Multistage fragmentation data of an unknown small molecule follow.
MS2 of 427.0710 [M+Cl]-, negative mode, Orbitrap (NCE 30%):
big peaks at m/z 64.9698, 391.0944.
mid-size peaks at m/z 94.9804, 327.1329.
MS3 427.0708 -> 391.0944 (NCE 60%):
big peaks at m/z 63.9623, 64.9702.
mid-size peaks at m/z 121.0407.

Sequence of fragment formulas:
C16H19ClF3N2O4S- -(ClH)-> C16H18F3N2O4S-
What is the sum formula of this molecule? C16H19F3N2O4S. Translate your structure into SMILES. O=C(NCc1ccc(OCC(F)(F)F)nc1)C1CC12CCS(=O)(=O)CC2.
